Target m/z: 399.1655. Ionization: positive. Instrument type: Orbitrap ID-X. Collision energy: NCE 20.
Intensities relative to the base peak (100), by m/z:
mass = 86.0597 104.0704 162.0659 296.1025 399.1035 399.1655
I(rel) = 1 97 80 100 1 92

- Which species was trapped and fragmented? [M+H]+
- Candidate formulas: C17H28F2O6S (+1.9 ppm), C20H22N4O5 (-2.0 ppm), C26H20F2N2 (-3.1 ppm), C14H27ClN4O7 (+3.5 ppm), C22H32Cl2S (-4.9 ppm); 65 CHNOPSFCl formulas within 5 ppm
- MolecularFormula: C20H22N4O5
- What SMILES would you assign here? CN(C)C(=O)COC(=O)Cc1ccc(OC(=O)c2ccc(N=C(N)N)cc2)cc1
- Name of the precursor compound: Camostat Mesilate
